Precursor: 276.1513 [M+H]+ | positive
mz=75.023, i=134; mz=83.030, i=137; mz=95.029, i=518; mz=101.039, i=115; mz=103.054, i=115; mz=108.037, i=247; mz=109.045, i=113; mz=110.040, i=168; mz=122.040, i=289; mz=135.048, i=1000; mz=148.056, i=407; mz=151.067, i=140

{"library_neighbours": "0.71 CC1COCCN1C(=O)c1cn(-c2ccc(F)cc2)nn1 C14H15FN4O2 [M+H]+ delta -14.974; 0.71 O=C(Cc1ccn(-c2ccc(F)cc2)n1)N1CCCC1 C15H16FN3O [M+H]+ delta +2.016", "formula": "C15H18FN3O", "fragments": "109.045 C7H6F+, 95.029 C6H4F+, 75.023 C6H3+", "diagnostic_ions": "109.045 = fluorobenzyl", "rdbe": "8", "smiles": "Cc1nn(-c2ccc(F)cc2)c(C)c1C(=O)NC(C)C", "name": "1-(4-fluorophenyl)-3,5-dimethyl-N-(propan-2-yl)-1H-pyrazole-4-carboxamide", "instrument": "Bruker timsTOF Pro 2", "collision_energy": "60 eV", "ccs": "168.0"}
